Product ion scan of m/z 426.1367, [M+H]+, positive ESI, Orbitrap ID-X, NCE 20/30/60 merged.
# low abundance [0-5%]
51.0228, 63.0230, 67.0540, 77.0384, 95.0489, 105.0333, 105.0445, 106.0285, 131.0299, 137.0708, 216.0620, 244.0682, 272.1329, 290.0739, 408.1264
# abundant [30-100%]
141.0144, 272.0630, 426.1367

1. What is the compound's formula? C21H17F2N5O3
2. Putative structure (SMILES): O=c1cc(C(C)C)[nH]c(-n2nc(-c3ccco3)cc2NC(=O)c2ccc(F)cc2F)n1
